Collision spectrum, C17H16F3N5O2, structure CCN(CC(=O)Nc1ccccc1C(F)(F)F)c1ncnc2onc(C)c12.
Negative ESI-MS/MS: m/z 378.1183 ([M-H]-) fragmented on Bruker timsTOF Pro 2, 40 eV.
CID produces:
119.049:18 C8H7O-
145.016:26 C6HN4O-
146.036:40 C7H4N3O-
149.047:15 C6H5N4O-
160.038:100 C7H5F3N-
161.047:39 C7H5N4O-
177.078:35 C8H9N4O-
188.034:18 C8H5F3NO-
